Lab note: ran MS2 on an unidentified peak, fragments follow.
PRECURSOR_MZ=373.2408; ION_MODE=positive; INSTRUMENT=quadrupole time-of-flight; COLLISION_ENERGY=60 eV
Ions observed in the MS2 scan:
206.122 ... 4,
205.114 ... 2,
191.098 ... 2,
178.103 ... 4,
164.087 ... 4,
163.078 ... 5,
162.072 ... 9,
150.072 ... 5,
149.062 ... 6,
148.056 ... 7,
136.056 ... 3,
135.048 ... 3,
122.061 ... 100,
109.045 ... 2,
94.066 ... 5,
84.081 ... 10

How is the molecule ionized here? [M+H]+. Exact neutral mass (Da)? 372.2325. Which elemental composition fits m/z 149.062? C9H8FN+. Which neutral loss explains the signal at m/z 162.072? C11H21N3O. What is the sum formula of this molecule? C21H29FN4O. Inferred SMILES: CCN1CCN(c2ccc(F)cc2C(C)NC(=O)c2ccn(C)c2C)CC1.
